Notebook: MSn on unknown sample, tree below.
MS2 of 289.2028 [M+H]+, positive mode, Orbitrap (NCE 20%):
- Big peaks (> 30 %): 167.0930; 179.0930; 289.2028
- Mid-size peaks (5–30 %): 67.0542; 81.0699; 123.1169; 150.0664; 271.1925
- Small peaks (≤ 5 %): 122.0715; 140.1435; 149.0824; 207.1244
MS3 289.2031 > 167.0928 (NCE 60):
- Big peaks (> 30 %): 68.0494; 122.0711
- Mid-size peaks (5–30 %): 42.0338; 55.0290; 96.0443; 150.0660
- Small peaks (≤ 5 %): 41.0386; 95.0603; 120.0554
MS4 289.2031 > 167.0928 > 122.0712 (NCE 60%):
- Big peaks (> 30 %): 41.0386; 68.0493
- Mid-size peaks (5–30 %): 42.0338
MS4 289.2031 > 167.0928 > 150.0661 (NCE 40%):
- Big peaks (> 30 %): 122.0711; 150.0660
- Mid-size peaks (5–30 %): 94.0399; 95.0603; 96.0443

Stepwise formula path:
C16H25N4O+ -(C9H14)-> C7H11N4O+ -(CH3NO)-> C6H8N3+
C16H25N4O+ -(C9H14)-> C7H11N4O+ -(H3N)-> C7H8N3O+
formula	C16H24N4O
smiles	O=C(NC1CC1C1CCCCC1)C1CCCn2ncnc21
